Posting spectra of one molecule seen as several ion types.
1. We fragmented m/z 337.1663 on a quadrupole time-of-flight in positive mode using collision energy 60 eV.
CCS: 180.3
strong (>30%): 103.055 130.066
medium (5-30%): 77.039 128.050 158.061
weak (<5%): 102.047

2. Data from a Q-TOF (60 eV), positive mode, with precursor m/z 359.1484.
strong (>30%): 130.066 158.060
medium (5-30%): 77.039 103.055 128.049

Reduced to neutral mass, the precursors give 336.1590 from 337.1663 as [M+H]+, 336.1592 from 359.1484 as [M+Na]+.
1. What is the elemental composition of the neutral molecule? C19H20N4O2
2. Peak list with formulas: from the [M+Na]+ precursor, 158.060 C10H8NO+, 130.066 C9H8N+, 128.049 C9H6N+, 77.039 C6H5+
3. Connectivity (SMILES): Cn1ccc2c(C(=O)N3CCCC3c3noc(C4CC4)n3)cccc21
